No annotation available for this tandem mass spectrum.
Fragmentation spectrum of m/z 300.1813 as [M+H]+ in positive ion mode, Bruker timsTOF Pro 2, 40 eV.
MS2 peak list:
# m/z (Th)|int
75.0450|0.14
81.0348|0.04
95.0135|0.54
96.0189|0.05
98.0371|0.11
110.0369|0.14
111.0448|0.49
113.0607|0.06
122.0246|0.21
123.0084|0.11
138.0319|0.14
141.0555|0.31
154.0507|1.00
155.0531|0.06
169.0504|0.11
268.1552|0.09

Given [M+H]+, one obtains M = 300.1813 - 1.0073 = 299.1740 Da.
The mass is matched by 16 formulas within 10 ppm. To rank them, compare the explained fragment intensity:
C15H25NO5 +2.5 ppm, 87%
C13H27F2NO2S +3.2 ppm, 54%
C13H22FN5O2 -5.8 ppm, 48%
C14H26N3O2P -7.5 ppm, 48%
C15H26ClN3O -8.1 ppm, 25%
On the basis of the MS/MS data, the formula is C15H25NO5 (+2.5 ppm; 4 rings and double bonds).
Going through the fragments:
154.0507 C7H8NO3+, loss of C8H18O2
141.0555 C7H9O3+, loss of C8H17NO2
122.0246 C6H4NO2+, loss of C9H22O3
111.0448 C6H7O2+, loss of C9H19NO3
110.0369 C6H6O2+, loss of C9H20NO3
95.0135 C5H3O2+, loss of C10H23NO3
75.0450 C3H7O2+, loss of C12H19NO3
The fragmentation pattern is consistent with COC(OC)c1ccc(C(=O)NC(CO)CC(C)(C)C)o1, formula C15H25NO5.
No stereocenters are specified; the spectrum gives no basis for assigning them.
